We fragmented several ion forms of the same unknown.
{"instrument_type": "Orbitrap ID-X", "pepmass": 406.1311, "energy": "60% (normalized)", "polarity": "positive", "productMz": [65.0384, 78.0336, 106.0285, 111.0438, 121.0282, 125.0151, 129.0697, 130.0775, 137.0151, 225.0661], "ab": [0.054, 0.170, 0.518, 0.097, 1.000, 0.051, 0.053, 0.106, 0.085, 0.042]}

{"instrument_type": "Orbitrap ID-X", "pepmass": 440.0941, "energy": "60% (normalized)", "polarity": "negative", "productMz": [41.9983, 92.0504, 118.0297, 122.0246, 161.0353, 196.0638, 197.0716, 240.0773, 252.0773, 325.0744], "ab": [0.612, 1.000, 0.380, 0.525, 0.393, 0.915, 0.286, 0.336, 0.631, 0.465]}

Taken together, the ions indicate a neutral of 405.1238 from 406.1311 as [M+H]+; 405.1247 from 440.0941 as [M+Cl]-.
Question: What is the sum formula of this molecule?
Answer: C23H20ClN3O2
Question: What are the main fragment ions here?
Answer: from the [M+H]+ precursor, 137.0151 C8H6Cl+, 130.0775 C10H10+, 129.0697 C10H9+, 106.0285 C6H4NO+, 78.0336 C5H4N+
Question: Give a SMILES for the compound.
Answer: c1cc(C(=O)Nc2ccc(C(=O)NCC3(c4ccc(Cl)cc4)CC3)cc2)ccn1
